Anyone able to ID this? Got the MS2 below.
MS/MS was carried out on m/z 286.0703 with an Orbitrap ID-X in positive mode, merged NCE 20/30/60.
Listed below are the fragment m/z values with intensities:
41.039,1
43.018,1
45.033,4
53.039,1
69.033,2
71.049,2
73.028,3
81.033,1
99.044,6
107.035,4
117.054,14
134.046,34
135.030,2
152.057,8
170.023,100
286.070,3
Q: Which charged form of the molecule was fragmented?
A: [M+H]+
Q: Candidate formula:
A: C10H12ClN5O3
Q: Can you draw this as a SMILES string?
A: C1C(O)C(CO)OC1n1cnc2c(N)nc(Cl)nc21
Q: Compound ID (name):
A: Cladribine
